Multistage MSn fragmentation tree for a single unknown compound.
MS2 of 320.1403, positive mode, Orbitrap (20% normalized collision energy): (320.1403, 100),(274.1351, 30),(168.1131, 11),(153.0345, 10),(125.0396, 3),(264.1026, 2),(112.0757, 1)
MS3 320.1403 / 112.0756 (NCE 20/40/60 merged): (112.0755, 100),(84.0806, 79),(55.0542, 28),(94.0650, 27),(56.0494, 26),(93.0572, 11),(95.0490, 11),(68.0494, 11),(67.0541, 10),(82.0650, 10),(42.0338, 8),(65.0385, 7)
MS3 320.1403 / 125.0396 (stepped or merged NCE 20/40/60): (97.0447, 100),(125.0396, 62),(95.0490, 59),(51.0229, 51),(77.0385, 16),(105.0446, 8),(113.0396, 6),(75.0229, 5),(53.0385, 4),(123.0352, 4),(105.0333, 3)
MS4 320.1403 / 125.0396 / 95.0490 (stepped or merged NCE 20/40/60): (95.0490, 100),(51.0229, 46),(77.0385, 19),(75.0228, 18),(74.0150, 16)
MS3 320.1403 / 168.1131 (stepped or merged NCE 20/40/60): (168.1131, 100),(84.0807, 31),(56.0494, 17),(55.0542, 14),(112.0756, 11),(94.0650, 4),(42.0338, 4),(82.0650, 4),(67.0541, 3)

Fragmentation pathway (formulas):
C16H19FN3O3+, minus C10H9FN2O2 gives C6H10NO+
C16H19FN3O3+, minus C9H13N3O2 gives C7H6FO+
C16H19FN3O3+, minus C8H5FO2 gives C8H14N3O+
1. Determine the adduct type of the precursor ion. [M+H]+
2. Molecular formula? C16H18FN3O3
3. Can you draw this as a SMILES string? Cc1noc(C2CCN(C(C(=O)O)c3ccccc3F)CC2)n1
